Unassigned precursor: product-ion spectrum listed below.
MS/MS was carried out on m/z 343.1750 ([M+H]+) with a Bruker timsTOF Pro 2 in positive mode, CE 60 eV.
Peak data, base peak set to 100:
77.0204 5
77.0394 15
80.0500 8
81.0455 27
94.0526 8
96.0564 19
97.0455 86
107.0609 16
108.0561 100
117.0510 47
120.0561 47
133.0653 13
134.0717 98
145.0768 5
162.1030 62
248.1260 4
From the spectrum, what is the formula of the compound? C16H21F3N4O. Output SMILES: O=C(NC1CCCN(c2cccnn2)C1)C1(C(F)(F)F)CCCC1.
